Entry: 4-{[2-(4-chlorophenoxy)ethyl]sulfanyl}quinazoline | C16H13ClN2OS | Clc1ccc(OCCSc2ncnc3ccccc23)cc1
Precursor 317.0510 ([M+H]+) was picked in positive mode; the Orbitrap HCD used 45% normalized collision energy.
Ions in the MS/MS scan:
> 30 %: 162.025 [C8H6N2S+] 163.032 [C8H7N2S+]
5–30 %: 91.054 [C7H7+] 127.031 [C7H8Cl+] 155.026 [C8H8ClO+]
≤ 5 %: 118.052 189.048 [C10H9N2S+] 317.052
